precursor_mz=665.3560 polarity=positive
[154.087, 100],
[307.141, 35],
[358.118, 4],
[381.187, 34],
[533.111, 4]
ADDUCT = [2M+H]+
NEUTRAL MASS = 332.1736
FORMULA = C18H24N2O4
SMILES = O(C)C(=O)c1cc(NC(=O)CN2CCCCCC2=O)cc(C)c1C
INSTRUMENT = Bruker timsTOF Pro 2
COLLISION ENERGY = 40 eV
CCS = 244.0
